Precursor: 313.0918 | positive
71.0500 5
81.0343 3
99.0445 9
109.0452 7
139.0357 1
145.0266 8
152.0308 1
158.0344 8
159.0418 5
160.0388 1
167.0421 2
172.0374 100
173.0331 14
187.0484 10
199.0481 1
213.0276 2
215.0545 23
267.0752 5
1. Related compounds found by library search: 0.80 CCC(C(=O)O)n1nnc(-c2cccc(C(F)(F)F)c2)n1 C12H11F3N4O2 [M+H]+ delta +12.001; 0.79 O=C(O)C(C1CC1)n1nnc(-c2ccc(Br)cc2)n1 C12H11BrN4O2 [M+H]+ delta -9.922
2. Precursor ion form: [M+H]+
3. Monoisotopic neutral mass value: 312.0834
4. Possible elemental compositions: C9H17ClN4O6 (+2.8 ppm), C13H11F3N4O2 (+3.6 ppm), C15H12N4O4 (-4.3 ppm), C8H9F5N8 (-8.0 ppm); 57 CHNOPSFCl formulas within 10 ppm
5. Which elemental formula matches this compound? C13H11F3N4O2
6. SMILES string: n1nc(-c2cccc(C(F)(F)F)c2)nn1C(C(=O)O)C1CC1
7. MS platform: Bruker timsTOF Pro 2
8. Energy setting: 40 eV
9. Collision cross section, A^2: 170.8
